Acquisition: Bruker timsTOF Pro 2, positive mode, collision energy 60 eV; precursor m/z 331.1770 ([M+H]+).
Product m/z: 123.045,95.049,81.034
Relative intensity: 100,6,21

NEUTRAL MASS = 330.1692
PRECURSOR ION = C17H23N4O3+
FRAGMENTS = 123.045 C7H7O2+; 95.049 C6H7O+; 81.034 C5H5O+
FORMULA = C17H22N4O3
RDBE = 9
GROUPS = amide, pyrrolidine, furan, pyrimidine
SMILES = Cc1cc(C(=O)N2CCC(c3cc(O)nc(N(C)C)n3)C2)c(C)o1
